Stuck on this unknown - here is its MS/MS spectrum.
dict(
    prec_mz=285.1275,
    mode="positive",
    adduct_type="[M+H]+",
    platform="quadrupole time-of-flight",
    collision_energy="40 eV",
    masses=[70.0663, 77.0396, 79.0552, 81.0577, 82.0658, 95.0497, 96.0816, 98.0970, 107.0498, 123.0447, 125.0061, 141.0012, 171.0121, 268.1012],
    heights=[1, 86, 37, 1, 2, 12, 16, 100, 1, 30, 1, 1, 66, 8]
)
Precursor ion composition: C13H21N2O3S+
Which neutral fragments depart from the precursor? H3N (ammonia) to 268.1012
Empirical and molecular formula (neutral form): C13H20N2O3S
Detected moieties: methoxy, secondary amine, sulfonamide, benzene ring, pyrrolidine
Can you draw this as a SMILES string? COc1ccccc1S(=O)(=O)NCCC1CCNC1
Compound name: 2-methoxy-N-[2-(pyrrolidin-3-yl)ethyl]benzene-1-sulfonamide
